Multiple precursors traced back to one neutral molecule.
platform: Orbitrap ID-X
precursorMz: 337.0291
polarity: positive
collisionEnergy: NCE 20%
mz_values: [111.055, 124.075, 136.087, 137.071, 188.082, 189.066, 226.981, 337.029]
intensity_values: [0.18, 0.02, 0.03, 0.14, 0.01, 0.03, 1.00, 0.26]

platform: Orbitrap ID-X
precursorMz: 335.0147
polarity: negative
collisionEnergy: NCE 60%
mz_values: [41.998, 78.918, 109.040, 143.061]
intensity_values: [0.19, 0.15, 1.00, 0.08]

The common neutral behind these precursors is 336.0218 from 337.0291 as [M+H]+, 336.0220 from 335.0147 as [M-H]-.
{"formula": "C13H13BrN4O2", "fragments": "from the [M+H]+ precursor, 226.981 C8H8BrN2O+; 137.071 C7H9N2O+; 111.055 C5H7N2O+", "smiles": "Cc1ccc(=O)n(CCNC(=O)c2cncc(Br)c2)n1"}
